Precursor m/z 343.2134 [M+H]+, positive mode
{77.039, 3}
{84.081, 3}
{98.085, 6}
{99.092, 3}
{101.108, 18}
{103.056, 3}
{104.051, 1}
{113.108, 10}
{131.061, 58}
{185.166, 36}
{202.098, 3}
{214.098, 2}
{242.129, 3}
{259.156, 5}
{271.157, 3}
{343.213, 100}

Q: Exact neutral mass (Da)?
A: 342.2056
Q: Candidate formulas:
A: C19H26N4O2 (+1.6 ppm), C19H34OS2 (+3.0 ppm), C18H31ClN2O2 (-3.7 ppm), C18H30O6 (+5.5 ppm), C12H31FN6S2 (+7.5 ppm); 33 CHNOPSFCl formulas within 10 ppm
Q: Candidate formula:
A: C19H26N4O2
Q: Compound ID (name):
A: 2-(1H-indazol-6-yl)-1-[(2S)-2-methyl-4-(oxan-4-yl)piperazin-1-yl]ethan-1-one
Q: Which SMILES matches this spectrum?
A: CC1CN(C2CCOCC2)CCN1C(=O)Cc1ccc2cn[nH]c2c1
Q: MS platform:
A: Bruker timsTOF Pro 2
Q: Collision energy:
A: stepped 20/40/60 eV
Q: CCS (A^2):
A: 175.3
